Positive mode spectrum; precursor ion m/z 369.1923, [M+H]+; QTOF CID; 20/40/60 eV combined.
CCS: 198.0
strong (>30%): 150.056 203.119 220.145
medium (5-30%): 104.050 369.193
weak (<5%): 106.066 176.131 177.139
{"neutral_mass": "368.1848", "formula": "C20H24N4O3", "fragments": "220.145 C12H18N3O+, 203.119 C12H15N2O+, 150.056 C8H8NO2+, 104.050 C7H6N+", "rdbe": "11", "smiles": "OC(=O)C(Cc1ccncc1)NC(=O)c1ccc(N2CCCCCC2)nc1"}
